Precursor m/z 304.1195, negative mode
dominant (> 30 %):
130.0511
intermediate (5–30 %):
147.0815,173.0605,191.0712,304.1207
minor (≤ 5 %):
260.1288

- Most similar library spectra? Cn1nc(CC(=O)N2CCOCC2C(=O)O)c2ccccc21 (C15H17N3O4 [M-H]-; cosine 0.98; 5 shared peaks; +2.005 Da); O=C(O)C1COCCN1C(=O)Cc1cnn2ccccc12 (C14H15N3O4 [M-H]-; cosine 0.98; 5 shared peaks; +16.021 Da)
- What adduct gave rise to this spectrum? [M-H]-
- MolecularFormula: C16H19NO5
- Which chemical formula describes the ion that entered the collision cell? C16H18NO5-
- DBE: 8
- Assigned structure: O=C(O)C1COCCN1C(=O)Cc1ccc2c(c1)CCCO2
- Instrument: Bruker timsTOF Pro 2
- CE: 20 eV
- Collision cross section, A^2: 176.6
